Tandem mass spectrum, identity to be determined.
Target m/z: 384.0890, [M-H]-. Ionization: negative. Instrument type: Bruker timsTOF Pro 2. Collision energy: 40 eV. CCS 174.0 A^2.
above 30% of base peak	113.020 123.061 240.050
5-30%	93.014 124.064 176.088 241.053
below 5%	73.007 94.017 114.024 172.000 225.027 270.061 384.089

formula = C18H18F3NO3S
smiles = S(=O)(=O)(NC1(c2ccc(F)cc2F)CCOCC1)c1cc(F)ccc1C
